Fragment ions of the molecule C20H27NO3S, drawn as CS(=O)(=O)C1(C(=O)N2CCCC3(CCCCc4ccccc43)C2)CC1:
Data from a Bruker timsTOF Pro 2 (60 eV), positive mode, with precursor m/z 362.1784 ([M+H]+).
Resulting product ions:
strong (>30%): 91.0550 129.0701 117.0705 128.0627 147.0115 131.0860 115.0550 143.0857 142.0780 105.0706
medium (5-30%): 145.1016 157.1013
